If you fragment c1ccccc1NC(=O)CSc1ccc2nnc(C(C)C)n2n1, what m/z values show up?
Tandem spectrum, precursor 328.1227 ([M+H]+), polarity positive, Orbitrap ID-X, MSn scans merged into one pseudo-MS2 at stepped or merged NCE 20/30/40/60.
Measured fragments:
44.979	191	CHS+
51.023	271
53.039	312
54.034	151
65.038	219
69.045	141
77.038	254	C6H5+
80.049	577
93.057	208	C6H7N+
94.065	518	C6H8N+
95.049	125
97.011	491
121.051	507	C5H5N4+
124.021	768
138.037	234	C7H8NS+
147.066	999	C7H7N4+
148.074	141	C7H8N4+
163.098	842	C8H11N4+
166.032	130	C8H8NOS+
328.123	163	C16H18N5OS+
